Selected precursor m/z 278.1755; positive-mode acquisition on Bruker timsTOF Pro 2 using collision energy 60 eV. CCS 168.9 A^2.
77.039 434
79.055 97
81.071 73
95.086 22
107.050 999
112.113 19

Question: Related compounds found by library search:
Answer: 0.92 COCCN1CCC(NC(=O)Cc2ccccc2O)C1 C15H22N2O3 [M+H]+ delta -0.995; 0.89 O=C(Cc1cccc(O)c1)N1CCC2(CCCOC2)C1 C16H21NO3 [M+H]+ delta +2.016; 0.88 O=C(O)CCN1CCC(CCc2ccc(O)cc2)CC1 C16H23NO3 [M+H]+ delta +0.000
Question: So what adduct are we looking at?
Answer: [M+H]+
Question: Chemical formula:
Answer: C16H23NO3
Question: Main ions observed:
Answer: 107.050 C7H7O+; 79.055 C6H7+; 77.039 C6H5+
Question: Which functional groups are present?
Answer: amide; phenol; alcohol; benzene ring
Question: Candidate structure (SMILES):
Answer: CN(Cc1ccc(O)cc1)C(=O)CC1CCCCC1O
